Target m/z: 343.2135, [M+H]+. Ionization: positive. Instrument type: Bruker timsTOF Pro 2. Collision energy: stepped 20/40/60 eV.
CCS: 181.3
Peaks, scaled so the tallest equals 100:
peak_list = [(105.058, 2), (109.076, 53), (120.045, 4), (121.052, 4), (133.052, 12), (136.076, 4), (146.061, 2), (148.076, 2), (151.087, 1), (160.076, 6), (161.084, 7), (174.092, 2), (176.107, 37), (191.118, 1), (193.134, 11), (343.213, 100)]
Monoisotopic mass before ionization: 342.2056. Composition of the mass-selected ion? C19H27N4O2+. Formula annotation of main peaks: 193.134 C11H17N2O+, 176.107 C11H14NO+, 160.076 C10H10NO+, 136.076 C8H10NO+, 120.045 C7H6NO+, 109.076 C6H9N2+. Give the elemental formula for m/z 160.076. C10H10NO+. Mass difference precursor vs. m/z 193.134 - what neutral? C8H10N2O. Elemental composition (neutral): C19H26N4O2. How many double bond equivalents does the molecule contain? 9. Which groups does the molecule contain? amide; methoxy; aniline nitrogen; benzene ring; pyrrolidine; pyrazole. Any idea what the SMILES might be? COc1ccccc1N1CCC(NC(=O)CCc2cnn(C)c2C)C1.
